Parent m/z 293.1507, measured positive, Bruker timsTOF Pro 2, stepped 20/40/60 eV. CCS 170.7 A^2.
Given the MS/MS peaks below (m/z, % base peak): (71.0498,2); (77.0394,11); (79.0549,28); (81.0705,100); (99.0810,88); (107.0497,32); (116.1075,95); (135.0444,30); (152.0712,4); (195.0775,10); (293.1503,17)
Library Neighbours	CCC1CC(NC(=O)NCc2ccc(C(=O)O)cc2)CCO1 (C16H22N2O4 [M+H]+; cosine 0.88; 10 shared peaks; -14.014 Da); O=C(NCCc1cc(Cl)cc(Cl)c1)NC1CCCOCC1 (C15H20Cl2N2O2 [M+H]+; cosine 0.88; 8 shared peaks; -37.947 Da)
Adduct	[M+H]+
Formula	C15H20N2O4
Fragments	195.0775 C9H11N2O3+; 135.0444 C8H7O2+; 116.1075 C6H14NO+; 107.0497 C7H7O+; 99.0810 C6H11O+; 81.0705 C6H9+; 79.0549 C6H7+; 77.0394 C6H5+
Diagnostic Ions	77.0394 = phenyl
Smiles	O=C(NCc1ccc(C(=O)O)cc1)NC1CCCOCC1
